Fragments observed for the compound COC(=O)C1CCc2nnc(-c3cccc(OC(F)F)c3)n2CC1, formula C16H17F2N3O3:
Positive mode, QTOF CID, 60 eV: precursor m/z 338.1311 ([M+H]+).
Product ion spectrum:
- 30-100%: 170.042, 211.111
- 5-30%: 120.045, 194.073, 195.079, 210.103, 262.079, 278.111
